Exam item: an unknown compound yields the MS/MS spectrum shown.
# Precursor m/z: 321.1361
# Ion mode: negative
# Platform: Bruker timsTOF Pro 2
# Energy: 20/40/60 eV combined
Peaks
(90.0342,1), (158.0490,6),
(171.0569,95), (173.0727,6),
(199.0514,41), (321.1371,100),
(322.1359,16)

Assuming [M-H]-, what neutral mass results? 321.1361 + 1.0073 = 322.1434 Da.
Formula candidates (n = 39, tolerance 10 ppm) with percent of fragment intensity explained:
C18H18N4O2 +1.2 ppm, 90%
C15H19FN4O3 -2.3 ppm, 90%
C13H19ClN8 +3.9 ppm, 90%
Equally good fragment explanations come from C18H18N4O2 and C13H19ClN8. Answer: C18H18N4O2, with +1.2 ppm error and RDBE 12.
Working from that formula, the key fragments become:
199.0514 C11H7N2O2-, loss of C7H10N2
173.0727 C10H9N2O-, loss of C8H8N2O
171.0569 C10H7N2O-, loss of C8H10N2O
158.0490 C9H6N2O-, loss of C9H11N2O
Candidate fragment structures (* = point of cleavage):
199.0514 *C(=O)CCc1nc2ccccc2c(=O)[nH]1
173.0727 *CCc1nc2ccccc2c(=O)[nH]1
171.0569 *CCc1nc2ccccc2c(=O)[nH]1
158.0490 *Cc1nc2ccccc2c(=O)[nH]1
Assigned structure Cc1cccnc1CNC(=O)CCc1nc2ccccc2c(=O)[nH]1; molecular formula C18H18N4O2.
